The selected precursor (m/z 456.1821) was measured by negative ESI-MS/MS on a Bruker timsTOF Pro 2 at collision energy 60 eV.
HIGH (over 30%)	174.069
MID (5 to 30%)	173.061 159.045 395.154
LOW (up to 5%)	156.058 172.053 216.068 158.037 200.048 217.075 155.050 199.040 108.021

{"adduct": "[M+HCOO]-", "neutral_mass": "411.1846", "formula": "C24H26FNO4", "fragments": "174.069 C11H10O2-, 173.061 C11H9O2-, 159.045 C10H7O2-, 156.058 C11H8O-", "rdbe": "12", "groups": "amide, methoxy, benzene ring, aryl fluoride", "smiles": "c1cc(F)cc(C2(NC(=O)C3CC34CCOc3ccc(OC)cc34)CCOCC2)c1"}
